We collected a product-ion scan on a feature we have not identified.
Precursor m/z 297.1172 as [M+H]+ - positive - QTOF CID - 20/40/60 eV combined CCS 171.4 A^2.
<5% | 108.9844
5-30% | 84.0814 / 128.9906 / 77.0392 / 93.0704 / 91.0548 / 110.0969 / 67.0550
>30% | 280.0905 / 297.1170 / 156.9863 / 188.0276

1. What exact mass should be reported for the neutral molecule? 296.1092
2. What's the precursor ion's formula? C15H19ClFN2O+
3. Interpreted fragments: 280.0905 C15H16ClFNO+, 188.0276 C8H8ClFNO+, 156.9863 C7H3ClFO+, 128.9906 C6H3ClF+, 110.0969 C7H12N+, 93.0704 C7H9+, 84.0814 C5H10N+, 67.0550 C5H7+
4. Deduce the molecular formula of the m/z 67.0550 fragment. C5H7+
5. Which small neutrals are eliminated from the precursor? H3N (ammonia) to 280.0905
6. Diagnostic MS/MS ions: 84.0814 = tetrahydropyridinium (piperidine type)
7. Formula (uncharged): C15H18ClFN2O
8. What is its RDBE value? 7
9. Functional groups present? amide, secondary amine, benzene ring, piperidine, pyrrolidine, aryl fluoride, aryl chloride
10. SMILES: CN(C(=O)c1cccc(F)c1Cl)C1CC2CCC(C1)N2
